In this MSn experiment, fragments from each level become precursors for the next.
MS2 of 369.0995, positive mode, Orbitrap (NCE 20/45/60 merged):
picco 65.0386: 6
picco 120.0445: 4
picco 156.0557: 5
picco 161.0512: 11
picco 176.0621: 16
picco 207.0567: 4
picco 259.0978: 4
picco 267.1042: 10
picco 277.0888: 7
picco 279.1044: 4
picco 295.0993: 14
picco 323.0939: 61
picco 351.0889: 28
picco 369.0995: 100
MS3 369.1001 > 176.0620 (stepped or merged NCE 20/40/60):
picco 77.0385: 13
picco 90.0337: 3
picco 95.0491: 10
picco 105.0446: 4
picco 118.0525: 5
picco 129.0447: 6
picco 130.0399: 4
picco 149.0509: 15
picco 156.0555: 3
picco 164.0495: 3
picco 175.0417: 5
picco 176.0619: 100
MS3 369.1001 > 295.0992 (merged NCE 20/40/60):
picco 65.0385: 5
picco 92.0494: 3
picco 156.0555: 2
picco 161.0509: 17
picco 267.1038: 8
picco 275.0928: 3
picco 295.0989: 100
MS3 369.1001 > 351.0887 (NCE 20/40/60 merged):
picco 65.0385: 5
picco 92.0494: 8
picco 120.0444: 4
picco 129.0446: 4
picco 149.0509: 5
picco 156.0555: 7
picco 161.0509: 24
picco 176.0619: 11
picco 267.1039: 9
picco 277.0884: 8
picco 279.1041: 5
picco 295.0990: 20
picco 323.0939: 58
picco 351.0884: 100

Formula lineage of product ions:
C18H14FN4O4+ -(C2H2O3)-> C16H12FN4O+
C18H14FN4O4+ -(H2O)-> C18H12FN4O3+
1. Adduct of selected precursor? [M+H]+
2. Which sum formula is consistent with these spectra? C18H13FN4O4
3. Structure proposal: O=C(O)c1ccc(Nc2nc(Nc3cccc(C(=O)O)c3)ncc2F)cc1
